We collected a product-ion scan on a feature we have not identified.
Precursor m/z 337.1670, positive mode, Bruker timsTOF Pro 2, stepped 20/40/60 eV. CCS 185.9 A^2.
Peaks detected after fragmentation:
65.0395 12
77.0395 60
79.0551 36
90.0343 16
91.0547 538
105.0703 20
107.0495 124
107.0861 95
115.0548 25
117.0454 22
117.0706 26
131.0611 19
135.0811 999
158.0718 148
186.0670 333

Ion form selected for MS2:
[M+H]+
Annotated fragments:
186.0670 C10H8N3O+; 158.0718 C9H8N3+; 135.0811 C9H11O+; 107.0495 C7H7O+; 91.0547 C7H7+
Which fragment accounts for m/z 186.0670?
C10H8N3O+
Which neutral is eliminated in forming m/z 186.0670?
C9H13NO
Neutral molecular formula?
C19H20N4O2
How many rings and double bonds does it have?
12
Which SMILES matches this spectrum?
CCOc1ccccc1CNC(=O)c1ccc(-c2ncn(C)n2)cc1
Name:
N-[(2-ethoxyphenyl)methyl]-4-(1-methyl-1H-1,2,4-triazol-3-yl)benzamide
